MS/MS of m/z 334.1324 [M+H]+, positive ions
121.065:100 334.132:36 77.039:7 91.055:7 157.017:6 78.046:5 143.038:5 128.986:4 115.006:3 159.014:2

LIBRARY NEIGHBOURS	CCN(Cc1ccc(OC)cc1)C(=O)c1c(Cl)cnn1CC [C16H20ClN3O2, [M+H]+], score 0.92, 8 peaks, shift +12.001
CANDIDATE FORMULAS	C12H23ClF3N3S (-0.6 ppm), C14H21ClFN3O3 (-1.3 ppm), C17H20ClN3O2 (+2.2 ppm), C15H25ClNO3P (-2.8 ppm); 59 CHNOPSFCl formulas within 10 ppm
FORMULA	C17H20ClN3O2
SMILES	CCn1ncc(Cl)c1C(=O)N(Cc1ccc(OC)cc1)C1CC1
INSTRUMENT	Bruker timsTOF Pro 2
COLLISION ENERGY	20/40/60 eV combined
CCS	177.5
